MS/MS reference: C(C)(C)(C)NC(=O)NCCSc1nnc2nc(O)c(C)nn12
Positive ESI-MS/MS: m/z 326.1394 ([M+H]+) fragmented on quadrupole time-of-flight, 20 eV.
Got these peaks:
large (over 30%) | 143.119 [C7H15N2O+] 184.030 [C5H6N5OS+] 227.071 [C7H11N6OS+] 253.051 [C8H9N6O2S+]
medium (5 to 30%) | 74.097 [C4H12N+] 87.056 [C3H7N2O+] 210.045 [C7H8N5OS+] 229.069
small (up to 5%) | 186.024 255.051 326.140 [C12H20N7O2S+]
